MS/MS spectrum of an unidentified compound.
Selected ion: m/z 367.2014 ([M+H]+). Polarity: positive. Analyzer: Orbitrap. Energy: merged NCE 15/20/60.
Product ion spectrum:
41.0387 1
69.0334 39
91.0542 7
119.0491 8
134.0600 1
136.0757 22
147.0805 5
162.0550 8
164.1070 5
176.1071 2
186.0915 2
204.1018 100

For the [M+H]+ case the neutral comes to 367.2014 - 1.0073 = 366.1941 Da.
A 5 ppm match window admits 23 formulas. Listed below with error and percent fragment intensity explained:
C22H26N2O3 -0.6 ppm, 100%
C16H27N6O2P +2.2 ppm, 100%
C9H25F3N8O4 -2.6 ppm, 53%
C15H23FN8O2 +3.6 ppm, 100%
C19H27FN2O4 -3.7 ppm, 100%
Coverage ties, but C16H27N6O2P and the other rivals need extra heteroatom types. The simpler C22H26N2O3 is right (-0.6 ppm; RDBE 11).
With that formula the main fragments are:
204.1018 C12H14NO2+, loss of C10H13NO
164.1070 C10H14NO+, loss of C12H13NO2
162.0550 C9H8NO2+, loss of C13H19NO
147.0805 C10H11O+, loss of C12H16N2O2
136.0757 C8H10NO+, loss of C14H17NO2
119.0491 C8H7O+, loss of C14H20N2O2
91.0542 C7H7+, loss of C15H20N2O3; benzyl/tropylium
69.0334 C4H5O+, loss of C18H22N2O2
Hence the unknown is O1CCc2cc(CCNC(C)c3ccc4c(c3)OC(CC)C(=O)N4)ccc21, corresponding to C22H26N2O3.
Remember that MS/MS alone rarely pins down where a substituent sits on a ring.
